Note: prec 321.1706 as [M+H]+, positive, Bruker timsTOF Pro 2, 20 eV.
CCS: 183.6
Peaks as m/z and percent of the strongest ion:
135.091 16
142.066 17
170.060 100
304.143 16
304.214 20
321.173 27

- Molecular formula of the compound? C19H20N4O
- Molecular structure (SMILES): O=C(Cc1cccc2cccnc12)NCc1[nH]nc2c1CCCC2
